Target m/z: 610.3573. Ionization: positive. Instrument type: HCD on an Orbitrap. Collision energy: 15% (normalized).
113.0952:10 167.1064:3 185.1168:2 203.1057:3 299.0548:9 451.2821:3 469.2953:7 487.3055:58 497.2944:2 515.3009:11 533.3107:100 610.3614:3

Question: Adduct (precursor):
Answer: [M+NH4]+
Question: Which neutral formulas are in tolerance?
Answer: C24H43F3N10O2S (-1.4 ppm), C19H49N10O7PS (-1.6 ppm), C32H48O10 (-2.1 ppm), C24H55Cl2N6O2PS (+2.2 ppm); 178 CHNOPSFCl formulas within 5 ppm
Question: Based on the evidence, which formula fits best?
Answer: C32H48O10
Question: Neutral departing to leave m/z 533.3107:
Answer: C2H7NO2
Question: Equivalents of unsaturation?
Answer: 9
Question: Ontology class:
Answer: Prenol lipids / Triterpenoids
Question: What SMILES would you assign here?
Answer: CC(=O)OC(C)(C)CCC(=O)C(C)(O)C1C(O)CC2(C)C3CC=C(C(C)(C)C(=O)O)C(CC(=O)O)C3(C)C(=O)CC12C
Question: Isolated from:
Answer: Trichosanthes cucumeroides
